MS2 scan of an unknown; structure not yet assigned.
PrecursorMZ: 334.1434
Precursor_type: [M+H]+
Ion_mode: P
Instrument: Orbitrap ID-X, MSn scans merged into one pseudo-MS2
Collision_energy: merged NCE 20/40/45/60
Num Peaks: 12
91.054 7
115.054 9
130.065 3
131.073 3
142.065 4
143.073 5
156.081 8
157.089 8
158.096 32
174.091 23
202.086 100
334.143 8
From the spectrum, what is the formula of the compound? C21H19NO3
Which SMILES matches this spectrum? Cc1ccc2nc(C)cc(C(=O)OC(C)C(=O)c3ccccc3)c2c1
